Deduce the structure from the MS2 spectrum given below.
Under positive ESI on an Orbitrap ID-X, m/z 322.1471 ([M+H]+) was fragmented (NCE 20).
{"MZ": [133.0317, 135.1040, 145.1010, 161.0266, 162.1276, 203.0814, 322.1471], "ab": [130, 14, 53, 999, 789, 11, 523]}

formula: C17H23NO3S
rdbe: 7
smiles: CC1(C)c2ccccc2CCN1C(=O)C1CCS(=O)(=O)CC1
